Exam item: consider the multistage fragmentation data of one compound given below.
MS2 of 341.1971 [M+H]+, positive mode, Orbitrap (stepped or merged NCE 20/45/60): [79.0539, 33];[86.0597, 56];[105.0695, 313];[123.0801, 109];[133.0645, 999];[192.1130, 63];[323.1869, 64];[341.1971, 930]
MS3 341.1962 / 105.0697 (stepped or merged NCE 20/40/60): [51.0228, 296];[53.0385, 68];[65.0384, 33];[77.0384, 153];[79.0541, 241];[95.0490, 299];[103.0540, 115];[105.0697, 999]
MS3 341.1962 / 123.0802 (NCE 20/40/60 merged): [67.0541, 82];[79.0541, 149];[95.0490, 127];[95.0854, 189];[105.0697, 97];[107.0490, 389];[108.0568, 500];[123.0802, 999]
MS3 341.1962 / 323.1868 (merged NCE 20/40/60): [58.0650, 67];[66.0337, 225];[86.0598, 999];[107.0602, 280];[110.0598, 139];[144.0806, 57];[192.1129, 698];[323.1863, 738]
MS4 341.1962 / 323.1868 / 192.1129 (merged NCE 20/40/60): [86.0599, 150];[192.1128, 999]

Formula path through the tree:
C19H25N4O2+, minus C11H16N4O2 gives C8H9+
C19H25N4O2+, minus H2O gives C19H23N4O+, minus C9H9N gives C10H14N3O+
{"formula": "C19H24N4O2", "smiles": "Cc1ccc(C)c(C(=O)NCc2nc(C)cc(N3CCOCC3)n2)c1"}
